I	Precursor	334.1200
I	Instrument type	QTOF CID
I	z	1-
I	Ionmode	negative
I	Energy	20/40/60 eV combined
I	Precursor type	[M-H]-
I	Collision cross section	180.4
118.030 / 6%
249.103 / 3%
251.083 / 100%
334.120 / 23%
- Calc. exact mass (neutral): 335.1270
- Formula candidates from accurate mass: C19H17N3O3 (+0.9 ppm), C15H21F3NO2P (+3.2 ppm), C13H22ClN3O5 (+7.4 ppm), C7H14F5N9O (+9.3 ppm); 60 CHNOPSFCl formulas within 10 ppm
- Which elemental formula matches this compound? C19H17N3O3
- Canonical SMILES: N(Cc1ccccc1)C(=O)c1ccccc1NC(=O)c1cc(C)no1
